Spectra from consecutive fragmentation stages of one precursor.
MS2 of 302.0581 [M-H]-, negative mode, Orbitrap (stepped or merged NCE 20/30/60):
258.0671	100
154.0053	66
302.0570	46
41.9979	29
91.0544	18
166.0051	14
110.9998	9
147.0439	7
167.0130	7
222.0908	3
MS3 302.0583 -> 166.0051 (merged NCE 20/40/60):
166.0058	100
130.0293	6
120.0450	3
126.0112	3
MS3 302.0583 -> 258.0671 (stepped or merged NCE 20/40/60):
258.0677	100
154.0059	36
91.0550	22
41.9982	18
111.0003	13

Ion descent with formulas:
C16H13ClNO3- -(CO2)-> C15H13ClNO-
Based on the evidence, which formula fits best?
C16H14ClNO3
What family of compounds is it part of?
Organic acids and derivatives > Carboxylic acids and derivatives > Amino acids, peptides, and analogues
Resolved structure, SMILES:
O=C(NC(Cc1ccccc1)C(=O)O)c1ccc(Cl)cc1
